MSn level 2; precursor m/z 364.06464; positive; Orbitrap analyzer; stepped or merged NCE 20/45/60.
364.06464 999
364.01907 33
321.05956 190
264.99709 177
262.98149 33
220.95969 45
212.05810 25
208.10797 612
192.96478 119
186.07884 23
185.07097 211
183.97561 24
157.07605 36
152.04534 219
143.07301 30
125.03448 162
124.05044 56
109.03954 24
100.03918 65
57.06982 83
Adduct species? [M+H]+
Which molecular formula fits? C16H18BrN3O2
Deduce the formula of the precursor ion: C16H19BrN3O2+
Assigned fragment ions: 321.05956 C15H18BrN2O+; 264.99709 C11H10BrN2O+; 208.10797 C10H14N3O2+; 192.96478 C9H6Br+; 185.07097 C11H9N2O+; 152.04534 C6H6N3O2+; 125.03448 C5H5N2O2+; 57.06982 C4H9+
Predicted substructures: lactam; urea; benzene ring; aryl bromide
2D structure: C12=C(C(=O)N(CC(C)C)C1)C(c1ccc(Br)cc1)NC(=O)N2
